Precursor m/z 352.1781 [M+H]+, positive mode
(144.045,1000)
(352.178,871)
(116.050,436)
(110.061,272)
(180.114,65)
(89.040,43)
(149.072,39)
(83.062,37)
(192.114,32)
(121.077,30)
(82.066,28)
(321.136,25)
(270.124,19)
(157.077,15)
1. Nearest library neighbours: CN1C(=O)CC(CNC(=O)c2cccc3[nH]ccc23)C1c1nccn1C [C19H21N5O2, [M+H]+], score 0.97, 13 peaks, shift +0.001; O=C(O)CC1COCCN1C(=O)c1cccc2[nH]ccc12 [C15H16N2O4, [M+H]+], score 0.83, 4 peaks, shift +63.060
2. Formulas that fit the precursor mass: C19H21N5O2 (+3.7 ppm), C14H19F2N9 (-6.6 ppm), C11H20F3N9O (-9.9 ppm); 38 CHNOPSFCl formulas within 10 ppm
3. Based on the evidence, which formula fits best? C19H21N5O2
4. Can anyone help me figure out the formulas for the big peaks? 192.114 C10H14N3O+; 180.114 C9H14N3O+; 149.072 C8H9N2O+; 144.045 C9H6NO+; 116.050 C8H6N+; 110.061 C6H8NO+; 83.062 C4H7N2+
5. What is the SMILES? C1C(=O)N(C)C(c2nccn2C)C1CNC(=O)c1ccc2cc[nH]c2c1
6. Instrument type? Bruker timsTOF Pro 2
7. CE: stepped 20/40/60 eV
8. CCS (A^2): 189.2
